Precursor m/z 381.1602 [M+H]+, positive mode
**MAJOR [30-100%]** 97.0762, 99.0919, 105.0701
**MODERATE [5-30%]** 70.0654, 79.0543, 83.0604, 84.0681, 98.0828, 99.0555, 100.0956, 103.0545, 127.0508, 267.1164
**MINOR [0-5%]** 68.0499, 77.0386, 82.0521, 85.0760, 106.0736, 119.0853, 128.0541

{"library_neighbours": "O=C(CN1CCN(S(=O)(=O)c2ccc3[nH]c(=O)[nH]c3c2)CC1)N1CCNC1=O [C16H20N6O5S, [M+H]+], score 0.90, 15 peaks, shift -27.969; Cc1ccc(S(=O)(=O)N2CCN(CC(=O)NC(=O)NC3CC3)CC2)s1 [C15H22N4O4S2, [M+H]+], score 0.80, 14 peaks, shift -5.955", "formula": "C17H24N4O4S", "diagnostic_ions": "77.0386 = phenyl", "smiles": "Cc1ccc(S(=O)(=O)N2CCN(CC(=O)N3CCNC3=O)CC2)c(C)c1", "name": "1-{2-[4-(2,4-dimethylbenzenesulfonyl)piperazin-1-yl]acetyl}imidazolidin-2-one", "instrument": "Bruker timsTOF Pro 2", "collision_energy": "60 eV", "ccs": "193.0"}
